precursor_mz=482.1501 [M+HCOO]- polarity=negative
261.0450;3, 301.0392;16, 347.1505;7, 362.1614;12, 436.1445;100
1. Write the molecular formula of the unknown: C22H23N5O3S
2. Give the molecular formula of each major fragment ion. 436.1445 C22H22N5O3S-; 301.0392 C13H9N4O3S-
3. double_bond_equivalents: 14
4. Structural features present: amide; methoxy; thioether; benzene ring; furan
5. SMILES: COc1cccc2cc(-c3nnc(SCC(=O)Nc4ccccc4C(C)C)n3N)oc12
6. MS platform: Orbitrap ID-X
7. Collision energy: NCE 15%
